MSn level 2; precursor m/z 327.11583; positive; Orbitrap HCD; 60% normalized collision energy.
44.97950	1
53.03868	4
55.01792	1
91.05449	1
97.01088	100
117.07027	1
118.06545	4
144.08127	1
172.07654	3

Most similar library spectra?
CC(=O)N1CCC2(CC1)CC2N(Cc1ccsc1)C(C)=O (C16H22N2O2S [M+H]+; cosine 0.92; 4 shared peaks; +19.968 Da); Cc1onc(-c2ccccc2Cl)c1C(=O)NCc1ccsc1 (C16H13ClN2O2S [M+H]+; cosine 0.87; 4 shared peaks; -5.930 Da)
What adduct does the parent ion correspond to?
[M+H]+
Monoisotopic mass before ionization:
326.1089
Possible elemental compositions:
C18H18N2O2S (-1.1 ppm), C12H17F3N2O5 (-1.2 ppm), C10H20ClFN6OS (-1.9 ppm), C14H21ClF2O4 (-3.3 ppm), C10H17ClF2N6O2 (+4.9 ppm); 33 CHNOPSFCl formulas within 5 ppm
What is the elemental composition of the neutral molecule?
C18H18N2O2S
Rings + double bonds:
11
Deduced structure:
Cc1ccc(-c2nocc2CCC(=O)NCc2cccs2)cc1
Putative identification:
3-[3-(4-METHYLPHENYL)-1,2-OXAZOL-4-YL]-N-[(THIOPHEN-2-YL)METHYL]PROPANAMIDE
